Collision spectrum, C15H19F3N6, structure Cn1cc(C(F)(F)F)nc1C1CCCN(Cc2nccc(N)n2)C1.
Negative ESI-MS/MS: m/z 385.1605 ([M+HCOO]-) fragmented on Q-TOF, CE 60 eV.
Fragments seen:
mz,intensity,formula
107.048,58,
107.063,17,
108.057,20,C5H6N3-
123.067,100,C5H7N4-
161.034,32,C6H4F3N2-
163.051,17,
236.094,18,C13H10N5-
237.105,12,
238.105,17,
252.124,23,C14H14N5-
279.139,14,
CCS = 188.8
